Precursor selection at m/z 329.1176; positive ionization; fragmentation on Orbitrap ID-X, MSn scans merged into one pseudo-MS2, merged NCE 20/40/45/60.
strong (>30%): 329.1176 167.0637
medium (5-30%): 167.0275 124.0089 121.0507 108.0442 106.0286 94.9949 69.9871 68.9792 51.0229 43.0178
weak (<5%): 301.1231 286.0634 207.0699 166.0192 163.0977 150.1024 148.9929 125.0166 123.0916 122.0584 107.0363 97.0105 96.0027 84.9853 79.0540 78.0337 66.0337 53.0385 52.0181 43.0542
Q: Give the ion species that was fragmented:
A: [M+H]+
Q: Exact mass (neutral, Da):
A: 328.1106
Q: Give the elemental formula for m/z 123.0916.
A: C7H11N2+
Q: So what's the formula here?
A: C15H16N6OS
Q: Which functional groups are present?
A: furan; pyrazole
Q: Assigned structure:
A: Cc1occc1-c1nnc2sc(-c3cc(CC(C)C)[nH]n3)nn12
